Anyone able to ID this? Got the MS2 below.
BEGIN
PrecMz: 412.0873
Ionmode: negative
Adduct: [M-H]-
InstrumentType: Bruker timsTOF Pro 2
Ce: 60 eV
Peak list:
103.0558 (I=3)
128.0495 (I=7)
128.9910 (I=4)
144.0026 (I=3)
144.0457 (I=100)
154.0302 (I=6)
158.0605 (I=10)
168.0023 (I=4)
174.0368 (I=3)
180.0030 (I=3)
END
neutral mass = 413.0942
precursor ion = C21H16ClFN3O3-
formula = C21H17ClFN3O3
rdbe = 14
name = N-[1-(4-chloro-3-fluorophenyl)-5-oxopyrrolidin-3-yl]-2-(1-oxo-1,2-dihydroisoquinolin-2-yl)acetamide
smiles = O=C(Cn1ccc2ccccc2c1=O)NC1CC(=O)N(c2ccc(Cl)c(F)c2)C1
